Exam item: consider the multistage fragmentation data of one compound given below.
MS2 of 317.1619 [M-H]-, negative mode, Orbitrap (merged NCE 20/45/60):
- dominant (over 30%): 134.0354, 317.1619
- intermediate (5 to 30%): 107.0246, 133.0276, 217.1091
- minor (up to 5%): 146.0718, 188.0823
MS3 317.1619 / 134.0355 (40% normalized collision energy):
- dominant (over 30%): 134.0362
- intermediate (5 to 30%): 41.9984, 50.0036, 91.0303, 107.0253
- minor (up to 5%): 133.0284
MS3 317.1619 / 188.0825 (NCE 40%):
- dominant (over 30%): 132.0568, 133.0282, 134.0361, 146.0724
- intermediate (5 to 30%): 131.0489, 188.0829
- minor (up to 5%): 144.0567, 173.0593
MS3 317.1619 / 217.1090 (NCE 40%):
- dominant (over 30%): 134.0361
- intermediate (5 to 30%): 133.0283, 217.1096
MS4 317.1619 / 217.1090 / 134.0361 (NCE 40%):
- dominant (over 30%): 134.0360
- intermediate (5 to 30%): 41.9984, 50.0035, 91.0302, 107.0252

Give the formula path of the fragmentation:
C16H21N4O3-, minus C10H17NO2 gives C6H4N3O-
C16H21N4O3-, minus C6H11NO2 gives C10H10N3O-
C16H21N4O3-, minus C5H8O2 gives C11H13N4O-, minus C5H9N gives C6H4N3O-
{"formula": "C16H22N4O3", "smiles": "CCCOCC(=O)N1CCC(n2c(=O)[nH]c3cccnc32)CC1"}
